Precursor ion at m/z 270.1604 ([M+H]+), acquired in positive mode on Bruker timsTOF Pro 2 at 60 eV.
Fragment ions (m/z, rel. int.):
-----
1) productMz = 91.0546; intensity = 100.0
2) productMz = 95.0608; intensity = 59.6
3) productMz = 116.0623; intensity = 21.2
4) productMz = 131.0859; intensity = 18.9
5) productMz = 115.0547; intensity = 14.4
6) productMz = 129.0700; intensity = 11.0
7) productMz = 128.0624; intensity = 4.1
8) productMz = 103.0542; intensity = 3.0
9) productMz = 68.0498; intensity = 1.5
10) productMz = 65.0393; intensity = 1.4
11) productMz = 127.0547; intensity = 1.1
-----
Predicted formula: C16H19N3O
Molecular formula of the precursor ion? C16H20N3O+
Calculate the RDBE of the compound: 9
In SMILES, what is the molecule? Cn1ccc(CNC(=O)C2CCc3ccccc3C2)n1
Identify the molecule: N-[(1-methyl-1H-pyrazol-3-yl)methyl]-1,2,3,4-tetrahydronaphthalene-2-carboxamide
